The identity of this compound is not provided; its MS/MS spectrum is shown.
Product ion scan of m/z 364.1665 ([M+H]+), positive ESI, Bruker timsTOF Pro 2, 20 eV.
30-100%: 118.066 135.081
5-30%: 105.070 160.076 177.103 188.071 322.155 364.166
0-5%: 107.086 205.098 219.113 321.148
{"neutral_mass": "363.1583", "precursor_ion": "C21H22N3O3+", "formula": "C21H21N3O3", "groups": "amide, methoxy, benzene ring", "smiles": "COc1ccc(C)cc1Cc1noc(C2Cc3ccccc3N2C(C)=O)n1"}
